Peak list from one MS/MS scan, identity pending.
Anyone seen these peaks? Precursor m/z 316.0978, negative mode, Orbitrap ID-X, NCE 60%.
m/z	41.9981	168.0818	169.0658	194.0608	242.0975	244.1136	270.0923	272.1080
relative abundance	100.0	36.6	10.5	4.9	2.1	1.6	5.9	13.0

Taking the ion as [M-H]-, the neutral mass is 316.0978 + 1.0073 = 317.1051 Da.
Note: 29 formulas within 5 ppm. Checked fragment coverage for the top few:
C20H15NO3 -0.4 ppm, 100%
C11H17FN5O3P -0.7 ppm, 100%
C10H13F2N7O3 +0.9 ppm, 99%
C14H16N5O2P +2.9 ppm, 88%
C13H12FN7O2 +4.5 ppm, 88%
Fragment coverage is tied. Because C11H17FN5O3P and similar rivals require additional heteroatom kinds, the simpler C20H15NO3 is chosen (-0.4 ppm; RDBE 14).
The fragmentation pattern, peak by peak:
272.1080 C19H14NO-, loss of carbon dioxide (CO2)
270.0923 C19H12NO-, loss of formic acid (or H2O + CO) (CH2O2)
194.0608 C13H8NO-, loss of C7H6O2
168.0818 C12H10N-, loss of C8H4O3
41.9981 CNO-, loss of C19H14O2; cyanate
Substructures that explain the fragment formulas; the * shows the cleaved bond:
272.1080 *c1ccccc1C(=O)Nc1ccc(-c2ccccc2)cc1
270.0923 *c1ccccc1C(=O)Nc1ccc(-c2ccccc2)cc1
194.0608 *C(=O)Nc1ccc(-c2ccccc2)cc1
168.0818 *Nc1ccc(-c2ccccc2)cc1
The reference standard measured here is Kartogenin, C20H15NO3, O=C(O)c1ccccc1C(=O)Nc1ccc(-c2ccccc2)cc1.
